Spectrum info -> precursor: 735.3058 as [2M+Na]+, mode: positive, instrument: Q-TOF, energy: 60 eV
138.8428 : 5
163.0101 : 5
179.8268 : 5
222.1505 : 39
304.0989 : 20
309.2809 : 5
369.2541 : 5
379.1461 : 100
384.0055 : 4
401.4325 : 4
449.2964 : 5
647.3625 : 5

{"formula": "C15H19F3N6O", "smiles": "CC1CN(CC(F)(F)F)CCN(C(=O)c2cnc3c(c2)nnn3C)C1", "name": "6-methyl-1-{3-methyl-3H-[1,2,3]triazolo[4,5-b]pyridine-6-carbonyl}-4-(2,2,2-trifluoroethyl)-1,4-diazepane"}
